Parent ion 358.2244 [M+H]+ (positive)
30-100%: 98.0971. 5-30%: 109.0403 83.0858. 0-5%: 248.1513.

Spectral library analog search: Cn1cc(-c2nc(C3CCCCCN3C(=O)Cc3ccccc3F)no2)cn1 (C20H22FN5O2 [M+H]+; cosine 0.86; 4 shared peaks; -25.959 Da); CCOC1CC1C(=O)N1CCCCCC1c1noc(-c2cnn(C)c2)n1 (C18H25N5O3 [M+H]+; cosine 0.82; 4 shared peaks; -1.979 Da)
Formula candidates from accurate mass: C14H30F3N5S (-0.8 ppm), C19H27N5O2 (+1.8 ppm), C13H29F2N5O4 (-4.6 ppm); 30 CHNOPSFCl formulas within 10 ppm
What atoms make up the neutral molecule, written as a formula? C19H27N5O2
Which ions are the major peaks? 109.0403 C5H5N2O+; 98.0971 C6H12N+; 83.0858 C6H11+
Structure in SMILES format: Cn1cc(-c2nc(C3CCCCCN3C(=O)C3CCCCC3)no2)cn1
Instrument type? Bruker timsTOF Pro 2
Which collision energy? 40 eV
CCS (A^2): 189.9
